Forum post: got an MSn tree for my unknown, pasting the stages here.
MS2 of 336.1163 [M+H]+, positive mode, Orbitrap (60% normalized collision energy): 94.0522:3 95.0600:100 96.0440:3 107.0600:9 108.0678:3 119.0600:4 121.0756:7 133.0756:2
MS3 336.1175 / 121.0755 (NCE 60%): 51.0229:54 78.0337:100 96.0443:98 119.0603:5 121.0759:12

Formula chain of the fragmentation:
C16H19FN3O2S+, minus C9H10FNO2S gives C7H9N2+
1. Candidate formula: C16H18FN3O2S
2. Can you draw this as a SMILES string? Cc1cc(S(=O)(=O)N2CCN(c3ccccn3)CC2)ccc1F
